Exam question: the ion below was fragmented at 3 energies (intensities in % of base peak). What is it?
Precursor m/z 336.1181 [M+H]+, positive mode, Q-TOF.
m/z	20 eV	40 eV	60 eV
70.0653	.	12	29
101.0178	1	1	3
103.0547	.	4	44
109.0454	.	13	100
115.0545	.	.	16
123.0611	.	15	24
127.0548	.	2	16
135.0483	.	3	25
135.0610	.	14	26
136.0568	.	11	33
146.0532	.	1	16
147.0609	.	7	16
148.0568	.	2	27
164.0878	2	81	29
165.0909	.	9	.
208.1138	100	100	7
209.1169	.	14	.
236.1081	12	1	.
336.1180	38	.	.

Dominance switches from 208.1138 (C12H15FNO+) to 109.0454 (C7H6F+) across the collision energy range.
{"fragments": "236.1081 C13H15FNO2+, 208.1138 C12H15FNO+, 164.0878 C10H11FN+, 148.0568 C9H7FN+, 147.0609 C10H8F+, 146.0532 C10H7F+, 136.0568 C8H7FN+, 135.0610 C9H8F+", "formula": "C16H18FN3O2S", "smiles": "CC(C(=O)Nc1nccs1)N1CCOC(c2ccc(F)cc2)C1", "name": "2-[2-(4-fluorophenyl)morpholin-4-yl]-N-(1,3-thiazol-2-yl)propanamide"}
